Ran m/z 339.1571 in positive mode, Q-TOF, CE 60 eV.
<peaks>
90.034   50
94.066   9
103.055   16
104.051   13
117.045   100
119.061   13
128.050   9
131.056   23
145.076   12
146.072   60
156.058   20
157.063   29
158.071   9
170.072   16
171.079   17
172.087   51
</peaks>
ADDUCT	[M+H]+
FORMULA	C17H18N6O2
FRAGMENTS	172.087 C10H10N3+, 146.072 C8H8N3+, 117.045 C7H5N2+
RDBE	12
SMILES	Cc1noc(C2CC(=O)N(C3CN(c4ccc(C#N)c(C)n4)C3)C2)n1
NAME	2-methyl-6-{3-[4-(3-methyl-1,2,4-oxadiazol-5-yl)-2-oxopyrrolidin-1-yl]azetidin-1-yl}pyridine-3-carbonitrile
